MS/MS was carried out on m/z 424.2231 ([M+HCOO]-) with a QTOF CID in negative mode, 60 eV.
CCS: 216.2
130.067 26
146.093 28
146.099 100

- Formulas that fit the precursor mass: C15H30F5N3O2 (-2.4 ppm), C23H29N3O2 (-2.8 ppm), C14H31FN7O2P (-3.1 ppm), C11H26F5N9 (+4.7 ppm); 31 CHNOPSFCl formulas within 10 ppm
- Assigned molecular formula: C23H29N3O2
- Propose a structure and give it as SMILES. CCNC(=O)c1ccc(CNC(=O)CCN2c3ccccc3CCC2C)cc1
